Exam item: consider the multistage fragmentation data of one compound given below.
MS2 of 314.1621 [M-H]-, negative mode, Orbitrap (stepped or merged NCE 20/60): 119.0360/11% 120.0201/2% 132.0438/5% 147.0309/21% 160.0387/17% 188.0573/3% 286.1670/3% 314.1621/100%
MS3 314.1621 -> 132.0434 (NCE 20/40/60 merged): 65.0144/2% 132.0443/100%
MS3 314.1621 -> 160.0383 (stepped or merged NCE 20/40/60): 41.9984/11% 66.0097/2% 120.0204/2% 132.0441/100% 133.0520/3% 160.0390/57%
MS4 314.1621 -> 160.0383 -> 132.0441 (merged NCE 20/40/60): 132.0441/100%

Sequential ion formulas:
C16H20N5O2- -(C10H16NO2)-> C6H4N4-
Q: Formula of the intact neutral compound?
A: C16H21N5O2
Q: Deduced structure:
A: CC(C)(C)C1CCN(C(=O)c2nc3cncnc3[nH]c2=O)CC1
